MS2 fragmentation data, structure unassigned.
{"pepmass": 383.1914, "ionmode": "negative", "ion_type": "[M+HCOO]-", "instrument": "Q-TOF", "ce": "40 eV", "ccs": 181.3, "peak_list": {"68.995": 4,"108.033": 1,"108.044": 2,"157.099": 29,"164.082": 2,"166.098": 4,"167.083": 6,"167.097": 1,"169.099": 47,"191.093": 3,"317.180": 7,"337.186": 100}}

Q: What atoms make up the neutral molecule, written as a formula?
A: C14H25F3N4O2
Q: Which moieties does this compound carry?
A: amide; primary amine; secondary amine; tertiary amine; piperazine; trifluoromethyl
Q: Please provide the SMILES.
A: C(CNC(=O)C(N)C1CCOCC1)(N1CCNCC1)C(F)(F)F
